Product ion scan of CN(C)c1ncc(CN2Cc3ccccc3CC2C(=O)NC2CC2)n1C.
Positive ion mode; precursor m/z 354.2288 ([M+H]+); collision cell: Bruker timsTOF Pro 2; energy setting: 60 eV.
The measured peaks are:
strong (>30%): 132.0818 [C9H10N+] 138.1033 [C7H12N3+]
medium (5-30%): 83.0616 [C4H7N2+] 94.0536 [C5H6N2+] 95.0614 [C5H7N2+] 111.0797 123.0800 126.1037 [C6H12N3+] 130.0661 [C9H8N+]
weak (<5%): 97.0765 [C5H9N2+] 108.0565 [C5H6N3+] 110.0719 [C5H8N3+] 110.0847 [C6H10N2+] 117.0584 [C8H7N+] 124.0877 [C6H10N3+] 144.0814 [C10H10N+]
Ion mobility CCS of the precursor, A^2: 185.8
